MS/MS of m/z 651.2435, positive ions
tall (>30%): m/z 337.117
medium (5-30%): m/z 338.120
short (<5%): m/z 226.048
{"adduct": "[2M+Na]+", "neutral_mass": "314.1267", "formula": "C17H18N2O4", "smiles": "COc1ccc2nc(C(=O)N3CCCC(C(=O)O)C3)ccc2c1", "name": "1-(6-methoxyquinoline-2-carbonyl)piperidine-3-carboxylic acid", "instrument": "Bruker timsTOF Pro 2", "collision_energy": "40 eV", "ccs": "248.1"}
